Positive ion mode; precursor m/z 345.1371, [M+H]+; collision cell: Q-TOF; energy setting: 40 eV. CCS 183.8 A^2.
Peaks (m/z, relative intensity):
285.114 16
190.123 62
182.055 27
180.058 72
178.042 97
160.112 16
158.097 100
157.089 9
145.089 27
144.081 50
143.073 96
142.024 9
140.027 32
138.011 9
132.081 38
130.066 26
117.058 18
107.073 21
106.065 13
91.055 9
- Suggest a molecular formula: C19H21ClN2O2
- Contained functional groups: lactam, methoxy, aniline nitrogen, benzene ring, aryl chloride
- Enter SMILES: COCc1cccc(NC2CCCN(c3ccccc3Cl)C2=O)c1
